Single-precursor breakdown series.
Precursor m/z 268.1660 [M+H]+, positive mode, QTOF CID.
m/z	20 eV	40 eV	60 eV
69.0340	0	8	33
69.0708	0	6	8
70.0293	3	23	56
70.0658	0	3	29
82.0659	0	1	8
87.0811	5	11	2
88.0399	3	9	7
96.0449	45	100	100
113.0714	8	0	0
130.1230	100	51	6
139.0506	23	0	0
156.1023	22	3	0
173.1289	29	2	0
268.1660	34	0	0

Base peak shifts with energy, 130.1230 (C7H16NO+) first, then 96.0449 (C5H6NO+) at the top of the ramp.
1. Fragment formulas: 173.1289 C8H17N2O2+, 156.1023 C8H14NO2+, 139.0506 C6H7N2O2+, 130.1230 C7H16NO+, 96.0449 C5H6NO+, 87.0811 C5H11O+, 70.0658 C4H8N+, 70.0293 C3H4NO+
2. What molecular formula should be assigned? C13H21N3O3
3. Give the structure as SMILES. CCC1(C)CN(C(=O)NCc2ncoc2C)CCO1
